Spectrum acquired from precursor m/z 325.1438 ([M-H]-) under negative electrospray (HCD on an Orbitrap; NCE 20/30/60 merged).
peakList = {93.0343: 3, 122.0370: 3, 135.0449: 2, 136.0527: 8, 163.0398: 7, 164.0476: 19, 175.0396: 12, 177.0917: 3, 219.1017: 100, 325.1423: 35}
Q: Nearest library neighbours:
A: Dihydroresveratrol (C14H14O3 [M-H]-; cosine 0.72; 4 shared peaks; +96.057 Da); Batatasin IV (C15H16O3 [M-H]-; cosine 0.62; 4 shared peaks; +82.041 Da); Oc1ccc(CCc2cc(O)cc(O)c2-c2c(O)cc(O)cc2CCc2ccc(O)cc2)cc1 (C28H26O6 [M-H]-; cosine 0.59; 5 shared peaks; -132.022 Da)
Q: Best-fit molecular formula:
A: C20H22O4
Q: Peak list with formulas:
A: 219.1017 C13H15O3-, 175.0396 C10H7O3-, 164.0476 C9H8O3-
Q: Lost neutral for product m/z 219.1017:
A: C7H6O
Q: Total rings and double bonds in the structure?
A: 10
Q: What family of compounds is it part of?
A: Linear 1,3-diarylpropanoids / Chalcones and dihydrochalcones
Q: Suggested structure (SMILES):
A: CC(C)=CCc1c(O)ccc(C(=O)CCc2ccc(O)cc2)c1O
